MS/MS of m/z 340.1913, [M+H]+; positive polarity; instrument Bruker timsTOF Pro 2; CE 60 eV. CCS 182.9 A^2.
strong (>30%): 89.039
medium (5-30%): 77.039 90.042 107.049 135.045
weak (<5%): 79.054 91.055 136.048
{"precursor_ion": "C21H26NO3+", "formula": "C21H25NO3", "groups": "amide; alcohol; benzene ring; piperidine", "smiles": "C(O)C1(Cc2ccccc2)CCCN(C(=O)c2cccc(CO)c2)C1"}
